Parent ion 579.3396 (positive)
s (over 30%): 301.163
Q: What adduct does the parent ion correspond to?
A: [2M+Na]+
Q: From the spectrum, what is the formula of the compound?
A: C14H22N4O2
Q: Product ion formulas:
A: 301.163 C14H22N4NaO2+
Q: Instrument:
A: Bruker timsTOF Pro 2
Q: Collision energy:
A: 20 eV
Q: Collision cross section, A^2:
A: 250.3
